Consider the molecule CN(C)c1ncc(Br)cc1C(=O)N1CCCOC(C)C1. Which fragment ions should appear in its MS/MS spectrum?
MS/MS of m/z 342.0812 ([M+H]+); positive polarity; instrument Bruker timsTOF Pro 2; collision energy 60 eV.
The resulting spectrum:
productMz: [155.945, 119.061, 93.058, 79.042, 198.987, 76.018, 78.034, 226.982, 169.960, 91.042, 157.960]
relInt: [1.00, 0.74, 0.28, 0.27, 0.19, 0.19, 0.19, 0.17, 0.17, 0.14, 0.13]
annotation: ["C5H3BrN+", "C7H7N2+", "C6H7N+", "C5H5N+", "C7H8BrN2+", "C5H2N+", "C5H4N+", "C8H8BrN2O+", "C6H5BrN+", "C6H5N+", "C5H5BrN+"]
Collision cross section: 170.2
